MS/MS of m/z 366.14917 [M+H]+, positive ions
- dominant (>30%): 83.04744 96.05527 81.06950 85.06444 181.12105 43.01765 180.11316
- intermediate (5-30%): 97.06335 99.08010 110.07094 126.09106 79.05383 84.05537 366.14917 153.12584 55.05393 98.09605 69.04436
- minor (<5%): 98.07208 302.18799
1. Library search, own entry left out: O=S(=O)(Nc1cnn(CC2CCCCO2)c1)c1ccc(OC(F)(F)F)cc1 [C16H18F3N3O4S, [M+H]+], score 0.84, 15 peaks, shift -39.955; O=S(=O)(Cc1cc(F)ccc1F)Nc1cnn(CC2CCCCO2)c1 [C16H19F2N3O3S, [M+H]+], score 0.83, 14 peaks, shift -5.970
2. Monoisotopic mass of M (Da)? 365.1409
3. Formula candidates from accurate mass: C10H23N9O2S2 (+0.8 ppm), C16H28ClNO4S (-2.4 ppm), C17H23N3O4S (+2.6 ppm); 42 CHNOPSFCl formulas within 5 ppm
4. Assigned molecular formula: C17H23N3O4S
5. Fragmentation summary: 181.12105 C9H15N3O+; 96.05527 C4H6N3+; 85.06444 C5H9O+; 83.04744 C3H5N3+; 81.06950 C6H9+
6. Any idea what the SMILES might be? O=S(=O)(CCOc1ccccc1)Nc1cnn(CC2CCCCO2)c1
7. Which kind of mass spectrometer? Orbitrap ID-X
8. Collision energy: NCE 45
